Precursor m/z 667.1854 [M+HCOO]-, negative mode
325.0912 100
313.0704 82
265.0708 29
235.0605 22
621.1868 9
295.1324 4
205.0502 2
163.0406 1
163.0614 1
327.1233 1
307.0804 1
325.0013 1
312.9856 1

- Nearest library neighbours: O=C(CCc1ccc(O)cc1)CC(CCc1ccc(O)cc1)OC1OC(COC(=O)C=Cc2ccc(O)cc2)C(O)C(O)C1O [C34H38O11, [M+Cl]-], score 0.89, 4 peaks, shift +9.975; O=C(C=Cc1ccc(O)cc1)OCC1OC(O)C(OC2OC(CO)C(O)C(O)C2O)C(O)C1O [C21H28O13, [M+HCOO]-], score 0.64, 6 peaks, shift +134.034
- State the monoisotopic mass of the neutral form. 622.1898
- Identify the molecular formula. C29H34O15
- Which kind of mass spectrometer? Orbitrap ID-X
- Energy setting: NCE 15%
